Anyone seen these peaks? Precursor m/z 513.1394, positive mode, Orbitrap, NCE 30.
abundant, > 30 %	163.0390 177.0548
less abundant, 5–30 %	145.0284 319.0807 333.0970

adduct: [M+H-H2O]+
formula: C26H26O12
precursor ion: C26H25O11+
diagnostic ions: 177.0548 = feruloyl acylium; 163.0390 = caffeoyl acylium
class: Organic oxygen compounds / Organooxygen compounds
np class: Shikimates and Phenylpropanoids; Phenylpropanoids (C6-C3); Cinnamic acids and derivatives
groups: carboxylic acid; ester; phenol; alcohol; methoxy; benzene ring
smiles: COc1cc(C=CC(=O)OC2CC(O)(C(=O)O)CC(O)C2OC(=O)C=Cc2ccc(O)c(O)c2)ccc1O
name: 4-Caffeoyl-5-feruloylquinic acid
reported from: Coffea canephora
